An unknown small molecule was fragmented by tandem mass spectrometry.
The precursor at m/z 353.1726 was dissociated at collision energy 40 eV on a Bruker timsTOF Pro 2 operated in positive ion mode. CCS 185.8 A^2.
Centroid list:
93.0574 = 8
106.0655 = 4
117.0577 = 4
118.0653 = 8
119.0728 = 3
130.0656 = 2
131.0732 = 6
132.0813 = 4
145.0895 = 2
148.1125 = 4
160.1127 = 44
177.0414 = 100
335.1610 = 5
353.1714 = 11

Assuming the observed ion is [M+H]+, M is 353.1726 - 1.0073 = 352.1653 Da.
Of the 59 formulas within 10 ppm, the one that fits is C18H20N6O2 (+1.6 ppm, RDBE 12).
Candidate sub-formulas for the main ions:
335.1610 C18H19N6O+, loss of water (H2O)
177.0414 C7H5N4O2+, loss of C11H16N2
160.1127 C11H14N+, loss of C7H7N5O2
131.0732 C9H9N+, loss of C9H12N5O2
118.0653 C8H8N+, loss of C10H13N5O2
106.0655 C7H8N+, loss of C11H13N5O2
93.0574 C6H7N+, loss of C12H14N5O2
Fragment-to-structure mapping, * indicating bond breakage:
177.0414 *C(=O)c1nn(C)c2c(=O)[nH]cnc12
160.1127 *CCCC(*)CCc1ccccn1
131.0732 *CC(*)CCc1ccccn1
118.0653 *C(*)CCc1ccccn1
Formula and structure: C18H20N6O2; Cn1nc(C(=O)N2CCCC2CCc2ccccn2)c2nc[nH]c(=O)c21
